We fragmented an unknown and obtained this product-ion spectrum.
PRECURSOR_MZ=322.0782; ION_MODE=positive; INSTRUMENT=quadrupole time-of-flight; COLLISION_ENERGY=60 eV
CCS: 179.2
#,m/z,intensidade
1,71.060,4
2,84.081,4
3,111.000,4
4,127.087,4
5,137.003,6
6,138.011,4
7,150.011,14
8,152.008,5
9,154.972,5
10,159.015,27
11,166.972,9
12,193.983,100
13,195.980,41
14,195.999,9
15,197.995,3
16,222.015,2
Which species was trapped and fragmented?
[M+H]+
Enter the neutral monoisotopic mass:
321.0703
Which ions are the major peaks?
195.999 C9H7ClNS+, 193.983 C9H5ClNS+, 159.015 C9H5NS+, 127.087 C6H11N2O+, 111.000 C6H4Cl+, 84.081 C5H10N+, 71.060 C3H7N2+
Formula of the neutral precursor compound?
C15H16ClN3OS
Double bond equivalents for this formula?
9
Suggested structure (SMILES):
CC1CNCCN1C(=O)c1cnc(-c2ccccc2Cl)s1
